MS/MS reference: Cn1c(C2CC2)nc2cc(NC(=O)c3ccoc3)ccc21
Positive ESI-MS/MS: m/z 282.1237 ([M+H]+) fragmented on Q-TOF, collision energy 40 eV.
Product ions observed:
-----
95.0138 [60]
146.0733 [5]
147.0565 [6]
148.0643 [13]
171.0887 [9]
172.0882 [51]
173.0629 [11]
184.0882 [6]
186.1035 [14]
187.1112 [86]
189.1038 [48]
199.0751 [6]
210.1037 [11]
214.0981 [100]
238.0982 [5]
239.1067 [5]
254.1299 [9]
267.1014 [7]
282.1241 [89]
-----
